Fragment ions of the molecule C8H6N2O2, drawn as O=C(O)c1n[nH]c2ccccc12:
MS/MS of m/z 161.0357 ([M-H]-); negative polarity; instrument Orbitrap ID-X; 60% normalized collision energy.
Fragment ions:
mass/charge:
40.006,41.014,50.003,66.034,90.034,117.045
INTENSITY:
0.03,1.00,0.02,0.07,0.15,0.89
label:
-,-,-,-,-,C7H5N2-
